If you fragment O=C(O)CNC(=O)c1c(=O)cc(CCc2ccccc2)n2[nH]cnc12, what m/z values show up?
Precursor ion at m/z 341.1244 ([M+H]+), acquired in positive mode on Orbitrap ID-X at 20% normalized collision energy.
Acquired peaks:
341.1239, 94% [C17H17N4O4+]; 295.1189, 55% [C16H15N4O2+]; 284.1026, 100%; 266.0923, 2% [C15H12N3O2+]; 76.0390, 4% [C2H6NO2+]
